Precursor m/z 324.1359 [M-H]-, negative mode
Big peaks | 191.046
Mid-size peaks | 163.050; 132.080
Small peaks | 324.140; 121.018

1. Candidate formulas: C18H19N3O3 (+1.6 ppm), C15H20FN3O4 (-1.9 ppm), C15H23N3O3S (-8.7 ppm), C14H15N9O (+9.9 ppm); 38 CHNOPSFCl formulas within 10 ppm
2. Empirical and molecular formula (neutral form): C18H19N3O3
3. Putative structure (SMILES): Cn1cc(C(=O)NCC(=O)N2CCCc3ccccc32)ccc1=O
4. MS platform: Bruker timsTOF Pro 2
5. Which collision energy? 20 eV
6. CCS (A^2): 181.9
